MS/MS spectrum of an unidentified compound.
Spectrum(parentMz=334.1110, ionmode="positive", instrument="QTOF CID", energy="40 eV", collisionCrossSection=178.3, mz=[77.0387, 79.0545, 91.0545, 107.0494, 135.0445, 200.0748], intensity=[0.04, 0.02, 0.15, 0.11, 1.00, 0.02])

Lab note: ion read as [M+H]+, so M = 334.1110 - 1.0073 = 333.1037 Da.
Formula: C17H19NO4S, +0.7 ppm, RDBE 9 (one of 65 candidates at 10 ppm).
Observed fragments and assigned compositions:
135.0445 C8H7O2+, loss of C9H13NO2S
107.0494 C7H7O+, loss of C10H13NO3S
91.0545 C7H7+, loss of C10H13NO4S; benzyl/tropylium
77.0387 C6H5+, loss of C11H15NO4S; phenyl
Putative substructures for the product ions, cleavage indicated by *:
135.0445 *C(=O)c1cc(C)ccc1O
107.0494 *c1cc(C)ccc1O
91.0545 *Cc1ccccc1
77.0387 *c1ccccc1
Identification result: 2-hydroxy-5-methyl-N-(2-phenylmethanesulfonylethyl)benzamide (C17H19NO4S) with SMILES Cc1ccc(O)c(C(=O)NCCS(=O)(=O)Cc2ccccc2)c1.
Exact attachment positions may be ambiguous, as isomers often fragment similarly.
